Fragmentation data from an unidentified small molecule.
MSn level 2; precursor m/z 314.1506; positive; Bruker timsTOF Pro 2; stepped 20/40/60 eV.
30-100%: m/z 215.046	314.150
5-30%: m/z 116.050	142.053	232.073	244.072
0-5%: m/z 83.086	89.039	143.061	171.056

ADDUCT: [M+H]+
NEUTRAL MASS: 313.1426
PRECURSOR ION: C17H20N3O3+
FRAGMENTS: 244.072 C12H10N3O3+; 232.073 C11H10N3O3+; 215.046 C11H7N2O3+; 171.056 C10H7N2O+; 143.061 C9H7N2+; 142.053 C9H6N2+
FORMULA: C17H19N3O3
RDBE: 10
GROUPS: carboxylic acid; amide; benzene ring; pyrrolidine; pyrazole
SMILES: CC1(C)CCCN1C(=O)c1cc(C(=O)O)n(-c2ccccc2)n1
NAME: 3-(2,2-dimethylpyrrolidine-1-carbonyl)-1-phenyl-1H-pyrazole-5-carboxylic acid
